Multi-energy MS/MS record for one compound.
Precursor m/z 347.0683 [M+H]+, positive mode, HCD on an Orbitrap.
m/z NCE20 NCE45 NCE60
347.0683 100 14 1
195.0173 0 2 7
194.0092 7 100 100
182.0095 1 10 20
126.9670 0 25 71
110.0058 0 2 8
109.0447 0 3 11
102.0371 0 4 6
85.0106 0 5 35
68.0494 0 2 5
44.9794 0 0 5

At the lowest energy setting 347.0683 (C17H16FN2OS2+) is the base peak; at the highest, 194.0092 (C9H8NS2+) is.
{"formula": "C17H15FN2OS2", "smiles": "Cc1nc(-c2cccs2)sc1CNC(=O)Cc1ccccc1F"}
